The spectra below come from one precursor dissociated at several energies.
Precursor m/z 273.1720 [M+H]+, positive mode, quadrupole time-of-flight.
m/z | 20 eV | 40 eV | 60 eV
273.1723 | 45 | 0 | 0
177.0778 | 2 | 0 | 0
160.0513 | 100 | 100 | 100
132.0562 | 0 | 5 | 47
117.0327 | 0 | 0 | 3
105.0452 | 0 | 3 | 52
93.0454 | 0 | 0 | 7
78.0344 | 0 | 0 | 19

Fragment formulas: 160.0513 C8H6N3O+; 132.0562 C7H6N3+; 78.0344 C5H4N+. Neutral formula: C15H20N4O. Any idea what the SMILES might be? C1(C)CCC(C)(C)N1C(=O)c1cnn2ccc(C)nc12.
